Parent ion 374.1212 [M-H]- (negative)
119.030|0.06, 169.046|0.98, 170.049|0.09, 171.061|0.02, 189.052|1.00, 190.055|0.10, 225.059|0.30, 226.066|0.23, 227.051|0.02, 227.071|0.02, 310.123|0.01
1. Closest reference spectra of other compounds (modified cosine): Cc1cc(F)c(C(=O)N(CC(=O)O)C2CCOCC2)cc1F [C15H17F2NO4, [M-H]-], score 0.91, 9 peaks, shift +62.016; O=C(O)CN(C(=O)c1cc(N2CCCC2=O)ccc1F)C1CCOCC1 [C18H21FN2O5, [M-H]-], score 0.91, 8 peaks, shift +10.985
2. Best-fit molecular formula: C20H19F2NO4
3. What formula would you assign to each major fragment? 189.052 C12H7F2-, 169.046 C12H6F-
4. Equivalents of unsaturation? 11
5. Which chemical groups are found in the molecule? carboxylic acid, amide, benzene ring, aryl fluoride
6. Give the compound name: 2-(1-{3,4'-difluoro-[1,1'-biphenyl]-4-yl}-N-(oxan-4-yl)formamido)acetic acid
7. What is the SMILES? O=C(O)CN(C(=O)c1ccc(-c2ccc(F)cc2)cc1F)C1CCOCC1
8. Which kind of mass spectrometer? Bruker timsTOF Pro 2
9. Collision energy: 40 eV
10. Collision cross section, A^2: 206.3
